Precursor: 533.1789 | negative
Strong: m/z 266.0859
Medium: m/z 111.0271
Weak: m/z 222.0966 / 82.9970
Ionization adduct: [2M-H]-. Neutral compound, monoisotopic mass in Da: 267.0929. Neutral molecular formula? C13H17NO3S. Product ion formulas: 266.0859 C13H16NO3S-; 222.0966 C12H16NOS-; 111.0271 C6H7S-. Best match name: 1-(3-ethylthiophene-2-carbonyl)piperidine-4-carboxylic acid. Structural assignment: CCc1ccsc1C(=O)N1CCC(C(=O)O)CC1. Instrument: Bruker timsTOF Pro 2. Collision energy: stepped 20/40/60 eV. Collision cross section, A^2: 235.8.
